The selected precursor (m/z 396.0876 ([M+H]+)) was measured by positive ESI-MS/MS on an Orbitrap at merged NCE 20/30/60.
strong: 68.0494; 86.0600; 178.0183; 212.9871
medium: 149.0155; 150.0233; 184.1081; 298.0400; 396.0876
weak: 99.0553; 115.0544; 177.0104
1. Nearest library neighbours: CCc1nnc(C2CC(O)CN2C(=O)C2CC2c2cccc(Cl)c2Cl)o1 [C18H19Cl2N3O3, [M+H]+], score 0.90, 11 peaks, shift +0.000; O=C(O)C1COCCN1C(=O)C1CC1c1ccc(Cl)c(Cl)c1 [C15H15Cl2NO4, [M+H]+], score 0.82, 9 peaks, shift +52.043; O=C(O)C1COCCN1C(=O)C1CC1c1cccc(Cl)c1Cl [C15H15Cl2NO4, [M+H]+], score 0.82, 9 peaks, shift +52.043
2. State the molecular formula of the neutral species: C18H19Cl2N3O3
3. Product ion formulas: 212.9871 C10H7Cl2O+; 184.1081 C8H14N3O2+; 149.0155 C9H6Cl+; 86.0600 C4H8NO+; 68.0494 C4H6N+
4. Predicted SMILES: CCc1nnc(C2CC(O)CN2C(=O)C2CC2c2ccc(Cl)cc2Cl)o1
5. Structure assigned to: (3R,5R)-1-[2-(2,4-dichlorophenyl)cyclopropanecarbonyl]-5-(5-ethyl-1,3,4-oxadiazol-2-yl)pyrrolidin-3-ol
